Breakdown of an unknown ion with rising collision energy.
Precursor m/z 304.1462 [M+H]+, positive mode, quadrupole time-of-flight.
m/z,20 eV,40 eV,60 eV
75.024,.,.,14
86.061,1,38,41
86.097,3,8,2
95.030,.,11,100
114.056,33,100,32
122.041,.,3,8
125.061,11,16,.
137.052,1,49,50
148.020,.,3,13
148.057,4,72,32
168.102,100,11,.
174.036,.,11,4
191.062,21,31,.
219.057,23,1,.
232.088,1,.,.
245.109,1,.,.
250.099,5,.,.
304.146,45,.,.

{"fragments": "219.057 C11H8FN2O2+; 191.062 C10H8FN2O+; 174.036 C10H5FNO+; 148.020 C8H3FNO+; 137.052 C7H6FN2+; 95.030 C6H4F+; 86.061 C4H8NO+", "formula": "C16H18FN3O2", "smiles": "CN(C(=O)CCc1nc(-c2ccc(F)cc2)no1)C1CCC1", "name": "N-cyclobutyl-3-[3-(4-fluorophenyl)-1,2,4-oxadiazol-5-yl]-N-methylpropanamide"}
